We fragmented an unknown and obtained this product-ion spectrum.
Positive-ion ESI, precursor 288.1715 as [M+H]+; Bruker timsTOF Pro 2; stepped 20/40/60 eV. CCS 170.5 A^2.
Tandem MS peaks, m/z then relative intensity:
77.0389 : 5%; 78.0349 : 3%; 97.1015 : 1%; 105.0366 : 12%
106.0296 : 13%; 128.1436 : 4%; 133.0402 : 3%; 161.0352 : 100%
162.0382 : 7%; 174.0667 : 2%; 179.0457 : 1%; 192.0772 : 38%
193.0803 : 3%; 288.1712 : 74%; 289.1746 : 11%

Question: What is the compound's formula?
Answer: C16H21N3O2
Question: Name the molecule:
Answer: N-(cyclohexylmethyl)-5-(furan-2-yl)-N-methyl-1H-pyrazole-3-carboxamide
Question: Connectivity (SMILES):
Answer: CN(CC1CCCCC1)C(=O)c1cc(-c2ccco2)[nH]n1
